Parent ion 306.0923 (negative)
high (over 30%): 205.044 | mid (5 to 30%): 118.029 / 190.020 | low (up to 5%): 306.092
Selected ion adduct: [M-H]-. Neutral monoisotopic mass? 307.0991. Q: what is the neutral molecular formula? C14H17N3O3S. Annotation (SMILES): COc1ccc(-c2csc(NC(=O)NC(C)CO)n2)cc1. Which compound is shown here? 3-(1-hydroxypropan-2-yl)-1-[4-(4-methoxyphenyl)-1,3-thiazol-2-yl]urea. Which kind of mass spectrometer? Bruker timsTOF Pro 2. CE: 20/40/60 eV combined. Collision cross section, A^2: 178.8.
